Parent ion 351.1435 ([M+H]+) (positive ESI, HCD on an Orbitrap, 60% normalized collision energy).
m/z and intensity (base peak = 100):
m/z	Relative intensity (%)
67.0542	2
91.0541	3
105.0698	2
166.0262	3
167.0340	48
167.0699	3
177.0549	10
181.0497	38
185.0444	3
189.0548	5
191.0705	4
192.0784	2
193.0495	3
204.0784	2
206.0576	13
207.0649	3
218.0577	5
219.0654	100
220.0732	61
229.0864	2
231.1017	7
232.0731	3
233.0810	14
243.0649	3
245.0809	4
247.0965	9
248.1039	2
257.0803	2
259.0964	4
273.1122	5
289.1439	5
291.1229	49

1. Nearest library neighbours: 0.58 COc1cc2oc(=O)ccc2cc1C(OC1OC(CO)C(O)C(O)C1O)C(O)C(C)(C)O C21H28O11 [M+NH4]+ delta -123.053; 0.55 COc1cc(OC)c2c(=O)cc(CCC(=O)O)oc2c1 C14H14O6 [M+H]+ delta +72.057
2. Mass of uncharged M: 350.1366
3. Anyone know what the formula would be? C18H22O7
4. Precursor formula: C18H23O7+
5. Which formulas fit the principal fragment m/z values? 291.1229 C16H19O5+; 220.0732 C12H12O4+; 219.0654 C12H11O4+
6. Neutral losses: C2H4O2 (acetic acid) to 291.1229
7. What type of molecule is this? Benzopyrans / 1-benzopyrans
8. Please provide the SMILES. COc1cc(OC)c2c(=O)cc(CC(O)CCCCC(=O)O)oc2c1
9. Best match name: 7-(5,7-Dimethoxy-4-oxochromen-2-yl)-6-hydroxyheptanoic acid
